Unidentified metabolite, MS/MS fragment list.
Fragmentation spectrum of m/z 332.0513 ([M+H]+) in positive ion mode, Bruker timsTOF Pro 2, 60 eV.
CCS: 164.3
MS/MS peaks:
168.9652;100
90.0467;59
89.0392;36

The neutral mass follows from [M+H]+ as 332.0513 - 1.0073 = 331.0440 Da.
Allowing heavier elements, C14H14BrN5 fits at +2.3 ppm (RDBE 10).
Annotated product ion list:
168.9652 C7H6Br+, loss of C7H9N5
90.0467 C7H6+, loss of C7H9BrN5
89.0392 C7H5+, loss of C7H10BrN5
Substructure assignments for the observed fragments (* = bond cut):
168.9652 *Cc1ccccc1Br
90.0467 *Cc1ccccc1*
89.0392 *Cc1ccccc1*
The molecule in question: N-[(2-bromophenyl)methyl]-9-ethyl-9H-purin-6-amine (C14H14BrN5), SMILES CCn1cnc2c(NCc3ccccc3Br)ncnc21.
